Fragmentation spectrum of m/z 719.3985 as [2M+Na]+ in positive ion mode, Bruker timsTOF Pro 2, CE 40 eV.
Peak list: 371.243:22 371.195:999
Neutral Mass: 348.2049
Formula: C19H28N2O4
Fragments: 371.195 C19H28N2NaO4+
